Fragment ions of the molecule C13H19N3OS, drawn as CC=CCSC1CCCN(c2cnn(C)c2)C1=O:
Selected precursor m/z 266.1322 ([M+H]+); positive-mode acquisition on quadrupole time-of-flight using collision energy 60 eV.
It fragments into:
Major (30-100%): 178.098 150.103 122.072 110.072 108.056 95.061 83.061 81.045
